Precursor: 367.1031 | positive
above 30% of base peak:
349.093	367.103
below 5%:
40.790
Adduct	[M+H]+
Formula	C18H14N4O5
Neutral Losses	H2O (water) to 349.093
Rdbe	14
Groups	carboxylic acid; phenol; aniline nitrogen; benzene ring; pyrimidine
Smiles	O=C(O)c1cccc(Nc2nccc(Nc3ccc(O)c(C(=O)O)c3)n2)c1
Instrument	Orbitrap ID-X
Collision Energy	NCE 20
